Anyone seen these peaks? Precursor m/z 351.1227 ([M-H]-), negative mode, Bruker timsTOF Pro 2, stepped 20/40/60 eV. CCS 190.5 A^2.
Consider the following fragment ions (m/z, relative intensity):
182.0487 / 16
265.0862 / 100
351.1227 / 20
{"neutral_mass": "352.1302", "candidate_formulas": "C16H20F4O4 (+0.6 ppm), C16H21ClN4O3 (-0.7 ppm), C15H13FN10 (-2.5 ppm), C14H17F5N4O (-6.5 ppm); 81 CHNOPSFCl formulas within 10 ppm", "formula": "C16H21ClN4O3", "smiles": "CC(CN(C(=O)c1nc(N2CCCC2)ncc1Cl)C1CC1)C(=O)O"}
